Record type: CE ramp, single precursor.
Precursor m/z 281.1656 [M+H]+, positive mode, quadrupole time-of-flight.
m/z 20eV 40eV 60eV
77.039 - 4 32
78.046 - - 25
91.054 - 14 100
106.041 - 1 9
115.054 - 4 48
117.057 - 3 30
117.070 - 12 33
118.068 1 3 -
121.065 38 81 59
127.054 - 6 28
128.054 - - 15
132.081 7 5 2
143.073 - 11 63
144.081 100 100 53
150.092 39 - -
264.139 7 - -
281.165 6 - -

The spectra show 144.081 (C10H10N+) as the strongest signal at low energy, with 91.054 (C7H7+) taking its place at high energy.
{"formula": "C18H20N2O", "name": "[2-(1H-indol-3-yl)ethyl][(3-methoxyphenyl)methyl]amine", "smiles": "COc1cccc(CNCCc2c[nH]c3ccccc23)c1"}
